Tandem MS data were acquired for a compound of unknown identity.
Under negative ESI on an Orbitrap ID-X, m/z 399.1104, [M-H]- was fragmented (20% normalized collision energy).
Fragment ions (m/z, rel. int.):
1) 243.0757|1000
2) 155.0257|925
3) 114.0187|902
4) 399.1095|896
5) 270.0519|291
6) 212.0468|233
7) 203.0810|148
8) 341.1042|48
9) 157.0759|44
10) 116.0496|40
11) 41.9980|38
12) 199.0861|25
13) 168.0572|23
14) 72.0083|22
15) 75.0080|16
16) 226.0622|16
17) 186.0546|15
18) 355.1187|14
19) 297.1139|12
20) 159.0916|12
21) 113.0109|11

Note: [M-H]- assumed; M = 399.1104 + 1.0073 = 400.1177 Da.
A 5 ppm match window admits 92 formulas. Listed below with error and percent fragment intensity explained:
C11H21FN6O7S +0.1 ppm, 94%
C12H25N4O7PS -1.2 ppm, 94%
C10H19F2N8O5P -1.8 ppm, 100%
C11H19ClF2N8O4 -2.3 ppm, 95%
C21H21ClN2O4 -3.3 ppm, 100%
Tied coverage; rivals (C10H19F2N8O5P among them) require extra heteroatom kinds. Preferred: C21H21ClN2O4, -3.3 ppm, RDBE 12.
Explained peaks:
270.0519 C12H13ClNO4-, loss of C9H7N
243.0757 C13H11N2O3-, loss of C8H9ClO
212.0468 C10H11ClNO2-, loss of C11H9NO2
203.0810 C11H11N2O2-, loss of C10H9ClO2
114.0187 C4H4NO3-, loss of C17H16ClNO
Fragment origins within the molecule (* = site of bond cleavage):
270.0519 *C(NC(=O)COc1cc(C)c(Cl)c(C)c1)C(=O)O
243.0757 *CC(=O)NC(Cc1c[nH]c2ccccc12)C(=O)O
212.0468 *NC(=O)COc1cc(C)c(Cl)c(C)c1
203.0810 *NC(Cc1c[nH]c2ccccc12)C(=O)O
Compound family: Organic acids and derivatives / Carboxylic acids and derivatives
The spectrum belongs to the C21H21ClN2O4 compound Cc1cc(OCC(=O)NC(Cc2c[nH]c3ccccc23)C(=O)O)cc(C)c1Cl.
